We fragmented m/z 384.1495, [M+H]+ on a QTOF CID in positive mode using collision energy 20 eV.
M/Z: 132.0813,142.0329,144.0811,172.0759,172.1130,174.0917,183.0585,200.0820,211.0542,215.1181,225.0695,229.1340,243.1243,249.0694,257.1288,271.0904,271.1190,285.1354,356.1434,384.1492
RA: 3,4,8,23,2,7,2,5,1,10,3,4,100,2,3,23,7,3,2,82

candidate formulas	C19H21N5O2S (+1.6 ppm), C14H27FN3O4PS (-5.7 ppm), C16H23Cl2N7 (+7.9 ppm); 100 CHNOPSFCl formulas within 10 ppm
formula	C19H21N5O2S
smiles	Cc1ccc(-n2nnc(C(=O)N3CCOCC3c3nc(C)cs3)c2C)cc1
